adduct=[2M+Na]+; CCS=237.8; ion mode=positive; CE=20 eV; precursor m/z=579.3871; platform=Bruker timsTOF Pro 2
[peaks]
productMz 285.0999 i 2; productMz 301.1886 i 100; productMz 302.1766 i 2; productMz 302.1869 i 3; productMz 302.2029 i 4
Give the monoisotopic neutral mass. 278.1994
Molecular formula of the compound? C16H26N2O2
Write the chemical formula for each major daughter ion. 301.1886 C16H26N2NaO2+
